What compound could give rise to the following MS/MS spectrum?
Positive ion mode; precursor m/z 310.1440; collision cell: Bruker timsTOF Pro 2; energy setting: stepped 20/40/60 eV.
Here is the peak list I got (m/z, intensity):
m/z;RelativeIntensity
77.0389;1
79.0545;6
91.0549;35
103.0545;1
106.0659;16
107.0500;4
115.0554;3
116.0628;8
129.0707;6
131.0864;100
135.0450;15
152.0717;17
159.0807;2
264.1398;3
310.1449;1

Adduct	[M+H]+
Neutral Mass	309.1365
Precursor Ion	C19H20NO3+
Fragments	152.0717 C8H10NO2+, 131.0864 C10H11+, 91.0549 C7H7+
Diagnostic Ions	91.0549 = benzyl/tropylium
Formula	C19H19NO3
Rdbe	11
Groups	carboxylic acid, amide, benzene ring
Smiles	O=C(NC(C(=O)O)c1ccccc1)C1CCc2ccccc2C1
Name	2-phenyl-2-[(1,2,3,4-tetrahydronaphthalen-2-yl)formamido]acetic acid
